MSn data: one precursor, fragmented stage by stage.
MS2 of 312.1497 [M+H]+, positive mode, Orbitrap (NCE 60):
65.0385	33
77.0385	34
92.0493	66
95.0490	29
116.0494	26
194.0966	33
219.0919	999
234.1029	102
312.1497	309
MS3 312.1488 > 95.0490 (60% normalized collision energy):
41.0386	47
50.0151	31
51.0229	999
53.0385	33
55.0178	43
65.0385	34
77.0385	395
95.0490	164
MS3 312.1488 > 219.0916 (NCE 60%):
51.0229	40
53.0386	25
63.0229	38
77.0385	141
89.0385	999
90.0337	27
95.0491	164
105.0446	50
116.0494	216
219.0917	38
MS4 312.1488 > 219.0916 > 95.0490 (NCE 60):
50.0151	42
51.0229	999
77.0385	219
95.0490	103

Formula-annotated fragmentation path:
C21H18N3+ -(C6H7N)-> C15H11N2+
Formula	C21H17N3
Smiles	c1(-c2ccccc2)nc(-c2ccc(N)cc2)c2cc(C)ccc2n1
